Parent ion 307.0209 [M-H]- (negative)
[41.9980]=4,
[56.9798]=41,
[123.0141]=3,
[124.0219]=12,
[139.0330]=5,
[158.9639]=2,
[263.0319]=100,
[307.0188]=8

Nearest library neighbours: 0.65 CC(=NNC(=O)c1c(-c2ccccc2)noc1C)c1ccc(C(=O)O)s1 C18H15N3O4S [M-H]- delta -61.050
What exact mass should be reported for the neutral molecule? 308.0289
Formula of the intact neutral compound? C13H12N2O3S2
Main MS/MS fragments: 139.0330 C6H7N2S-; 124.0219 C6H6NS-; 123.0141 C6H5NS-; 41.9980 CNO-
rdbe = 9
Proposed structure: CC(=NNC(=O)Cc1cccs1)c1ccc(C(=O)O)s1
Instrument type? Orbitrap ID-X
Which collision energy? stepped or merged NCE 15/20/60
